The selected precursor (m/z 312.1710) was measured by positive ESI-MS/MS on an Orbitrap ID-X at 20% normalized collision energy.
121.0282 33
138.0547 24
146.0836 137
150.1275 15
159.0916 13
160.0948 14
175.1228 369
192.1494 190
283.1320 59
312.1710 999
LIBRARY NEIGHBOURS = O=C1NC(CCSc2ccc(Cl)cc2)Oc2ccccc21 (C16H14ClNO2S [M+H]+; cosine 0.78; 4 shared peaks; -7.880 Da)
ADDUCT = [M+H]+
FORMULA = C18H21N3O2
PRECURSOR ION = C18H22N3O2+
FRAGMENTS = 283.1320 C16H17N3O2+; 192.1494 C11H18N3+; 175.1228 C11H15N2+; 146.0836 C9H10N2+; 121.0282 C7H5O2+
SMILES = CCN(CC)c1ccc(C=NNC(=O)c2ccc(O)cc2)cc1
